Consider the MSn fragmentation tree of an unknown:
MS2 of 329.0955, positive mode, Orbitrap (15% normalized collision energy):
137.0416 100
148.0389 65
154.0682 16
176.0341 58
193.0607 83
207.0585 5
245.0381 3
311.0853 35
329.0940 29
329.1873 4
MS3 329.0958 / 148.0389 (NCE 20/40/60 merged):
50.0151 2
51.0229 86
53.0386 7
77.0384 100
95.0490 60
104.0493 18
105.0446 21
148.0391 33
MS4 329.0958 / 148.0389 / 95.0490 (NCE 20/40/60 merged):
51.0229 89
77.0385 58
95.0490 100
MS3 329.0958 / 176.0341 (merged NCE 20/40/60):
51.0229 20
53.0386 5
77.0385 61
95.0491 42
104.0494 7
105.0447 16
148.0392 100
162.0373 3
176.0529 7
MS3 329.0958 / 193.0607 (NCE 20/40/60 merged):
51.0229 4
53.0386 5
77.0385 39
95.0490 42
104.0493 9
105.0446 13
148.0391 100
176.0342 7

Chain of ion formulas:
C17H17N2O3S+, minus C9H11NOS gives C8H6NO2+
C17H17N2O3S+, minus C8H11NS gives C9H6NO3+
C17H17N2O3S+, minus C8H8S gives C9H9N2O3+
Precursor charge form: [M+H]+. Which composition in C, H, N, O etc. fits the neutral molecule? C17H16N2O3S. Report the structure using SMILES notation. O=C(Cn1c(=O)oc2ccccc21)NCC1(c2ccsc2)CC1.
